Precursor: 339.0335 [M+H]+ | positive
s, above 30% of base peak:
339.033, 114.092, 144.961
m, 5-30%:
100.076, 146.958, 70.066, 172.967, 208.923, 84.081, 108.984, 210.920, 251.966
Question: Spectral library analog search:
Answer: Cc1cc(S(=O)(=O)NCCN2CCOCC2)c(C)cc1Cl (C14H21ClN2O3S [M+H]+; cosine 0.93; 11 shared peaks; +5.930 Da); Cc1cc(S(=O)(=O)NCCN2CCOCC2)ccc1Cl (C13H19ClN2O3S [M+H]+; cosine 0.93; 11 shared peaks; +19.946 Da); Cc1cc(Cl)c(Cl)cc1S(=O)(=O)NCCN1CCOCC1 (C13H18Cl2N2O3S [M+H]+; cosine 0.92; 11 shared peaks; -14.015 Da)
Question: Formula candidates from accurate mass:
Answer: C15H11FO6S (+0.6 ppm), C12H16Cl2N2O3S (+1.0 ppm), C8H16Cl2N2O8 (-6.4 ppm); 126 CHNOPSFCl formulas within 10 ppm
Question: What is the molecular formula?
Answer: C12H16Cl2N2O3S
Question: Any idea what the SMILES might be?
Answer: O=S(=O)(NCCN1CCOCC1)c1cc(Cl)ccc1Cl
Question: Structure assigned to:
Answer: 2,5-dichloro-N-[2-(morpholin-4-yl)ethyl]benzene-1-sulfonamide
Question: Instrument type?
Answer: Bruker timsTOF Pro 2
Question: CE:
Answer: stepped 20/40/60 eV
Question: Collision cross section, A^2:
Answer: 169.7
